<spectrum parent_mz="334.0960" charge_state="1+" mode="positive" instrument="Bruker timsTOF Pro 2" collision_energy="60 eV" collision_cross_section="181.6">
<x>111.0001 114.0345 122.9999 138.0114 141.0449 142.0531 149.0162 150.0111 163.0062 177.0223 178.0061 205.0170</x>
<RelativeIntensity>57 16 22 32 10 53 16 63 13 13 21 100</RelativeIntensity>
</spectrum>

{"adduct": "[M+H]+", "neutral_mass": "333.0880", "precursor_ion": "C16H17ClN3O3+", "fragments": "205.0170 C10H6ClN2O+, 142.0531 C9H6N2+, 111.0001 C6H4Cl+", "formula": "C16H16ClN3O3", "rdbe": "10", "groups": "carboxylic acid; amide; benzene ring; pyrazole; aryl chloride", "smiles": "c1ccc(Cl)cc1-n1cc(C(=O)NC(C)(C(=O)O)C2CC2)cn1", "name": "2-{[1-(3-chlorophenyl)-1H-pyrazol-4-yl]formamido}-2-cyclopropylpropanoic acid"}
